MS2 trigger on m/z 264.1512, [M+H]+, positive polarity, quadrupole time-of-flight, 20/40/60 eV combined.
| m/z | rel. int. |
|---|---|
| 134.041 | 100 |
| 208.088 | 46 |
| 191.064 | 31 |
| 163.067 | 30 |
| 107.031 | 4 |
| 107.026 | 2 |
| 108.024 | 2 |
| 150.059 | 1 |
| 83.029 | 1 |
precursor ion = C14H19FN3O+
fragments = 208.088 C10H11FN3O+; 191.064 C10H8FN2O+; 134.041 C8H5FN+
formula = C14H18FN3O
smiles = CC(C)(C)N(CC(N)=O)Cc1ccc(F)cc1C#N
